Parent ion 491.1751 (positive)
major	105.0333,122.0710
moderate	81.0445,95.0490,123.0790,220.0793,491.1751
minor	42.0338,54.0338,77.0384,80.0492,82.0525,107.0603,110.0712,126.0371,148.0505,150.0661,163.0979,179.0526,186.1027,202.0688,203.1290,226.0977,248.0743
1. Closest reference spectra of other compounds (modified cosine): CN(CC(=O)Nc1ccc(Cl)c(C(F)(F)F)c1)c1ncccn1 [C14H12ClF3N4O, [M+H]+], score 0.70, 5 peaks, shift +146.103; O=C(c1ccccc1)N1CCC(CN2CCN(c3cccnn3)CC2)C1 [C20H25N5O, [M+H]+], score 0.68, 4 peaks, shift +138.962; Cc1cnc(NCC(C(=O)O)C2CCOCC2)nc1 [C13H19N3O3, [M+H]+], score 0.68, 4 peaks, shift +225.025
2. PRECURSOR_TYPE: [M+H]+
3. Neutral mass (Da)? 490.1675
4. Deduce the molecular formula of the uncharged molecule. C26H26N4O4S
5. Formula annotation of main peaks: 220.0793 C12H14NOS+; 123.0790 C6H9N3+; 122.0710 C6H8N3+; 110.0712 C5H8N3+; 105.0333 C7H5O+; 95.0490 C6H7O+; 77.0384 C6H5+
6. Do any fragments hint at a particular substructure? 105.0333 = benzoyl, 77.0384 = phenyl
7. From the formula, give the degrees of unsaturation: 16
8. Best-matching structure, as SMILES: CC(=C(CCOC(=O)c1ccccc1)SC(=O)c1ccccc1)N(C=O)Cc1cnc(C)nc1N
9. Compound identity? Bentiamine
10. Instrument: Orbitrap ID-X
11. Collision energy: NCE 20/45/60 merged
